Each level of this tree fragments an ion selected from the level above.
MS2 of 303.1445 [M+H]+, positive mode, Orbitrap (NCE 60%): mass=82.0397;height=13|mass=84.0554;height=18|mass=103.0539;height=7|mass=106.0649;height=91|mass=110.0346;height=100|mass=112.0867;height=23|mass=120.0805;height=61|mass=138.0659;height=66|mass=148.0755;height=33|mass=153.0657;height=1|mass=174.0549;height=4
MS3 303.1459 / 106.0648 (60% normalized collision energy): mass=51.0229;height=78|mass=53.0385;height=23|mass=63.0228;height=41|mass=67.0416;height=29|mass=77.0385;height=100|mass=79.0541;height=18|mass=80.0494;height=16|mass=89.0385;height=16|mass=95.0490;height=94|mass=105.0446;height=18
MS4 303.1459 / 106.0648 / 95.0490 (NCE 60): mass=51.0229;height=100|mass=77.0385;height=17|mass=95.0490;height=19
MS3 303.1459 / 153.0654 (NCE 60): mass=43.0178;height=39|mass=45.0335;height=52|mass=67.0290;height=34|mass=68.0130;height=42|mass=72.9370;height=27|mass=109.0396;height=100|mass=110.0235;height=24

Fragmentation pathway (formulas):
C15H19N4O3+, minus C8H11N3O3 gives C7H8N+
formula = C15H18N4O3
smiles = CCn1ccc(NC(=O)Nc2cccc(CCC(=O)O)c2)n1
